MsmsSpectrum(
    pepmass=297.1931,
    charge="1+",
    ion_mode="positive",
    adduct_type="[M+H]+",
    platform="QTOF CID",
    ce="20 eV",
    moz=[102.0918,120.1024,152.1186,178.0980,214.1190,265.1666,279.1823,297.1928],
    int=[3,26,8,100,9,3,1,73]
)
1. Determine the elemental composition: C14H24N4O3
2. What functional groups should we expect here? alcohol; methoxy; urea; pyrimidine
3. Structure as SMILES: COCCC(CO)NC(=O)Nc1cnc(C(C)(C)C)nc1
